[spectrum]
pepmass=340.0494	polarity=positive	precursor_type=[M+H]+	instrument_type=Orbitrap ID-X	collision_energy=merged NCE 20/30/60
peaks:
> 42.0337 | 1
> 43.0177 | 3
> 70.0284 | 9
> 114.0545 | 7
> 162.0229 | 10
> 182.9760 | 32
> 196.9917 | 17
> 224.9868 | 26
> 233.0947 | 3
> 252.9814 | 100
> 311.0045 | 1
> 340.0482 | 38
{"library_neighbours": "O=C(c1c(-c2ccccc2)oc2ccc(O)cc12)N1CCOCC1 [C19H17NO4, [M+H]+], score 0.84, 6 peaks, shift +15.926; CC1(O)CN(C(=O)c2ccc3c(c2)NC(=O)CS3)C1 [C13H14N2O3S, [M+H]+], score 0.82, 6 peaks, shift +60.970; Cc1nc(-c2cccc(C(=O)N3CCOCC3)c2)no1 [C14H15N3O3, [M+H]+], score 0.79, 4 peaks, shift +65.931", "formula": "C16H15Cl2NO3", "fragments": "252.9814 C12H7Cl2O2+, 224.9868 C11H7Cl2O+, 196.9917 C10H7Cl2+, 182.9760 C9H5Cl2+, 162.0229 C10H7Cl+, 114.0545 C5H8NO2+, 70.0284 C3H4NO+, 43.0177 C2H3O+", "smiles": "Cc1oc(-c2ccc(Cl)cc2Cl)cc1C(=O)N1CCOCC1"}
